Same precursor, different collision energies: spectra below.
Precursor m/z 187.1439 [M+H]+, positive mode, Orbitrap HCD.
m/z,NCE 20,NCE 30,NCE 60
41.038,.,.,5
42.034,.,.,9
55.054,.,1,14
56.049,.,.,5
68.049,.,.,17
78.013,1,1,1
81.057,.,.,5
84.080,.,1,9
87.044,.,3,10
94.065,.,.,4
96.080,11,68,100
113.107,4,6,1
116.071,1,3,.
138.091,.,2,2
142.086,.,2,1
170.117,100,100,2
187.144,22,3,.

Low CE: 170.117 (C9H16NO2+) most intense. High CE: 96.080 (C6H10N+) most intense.
FRAGMENTS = 170.117 C9H16NO2+; 96.080 C6H10N+; 68.049 C4H6N+; 55.054 C4H7+
FORMULA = C9H18N2O2
SMILES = COC(=O)CCN1CCCC(N)C1
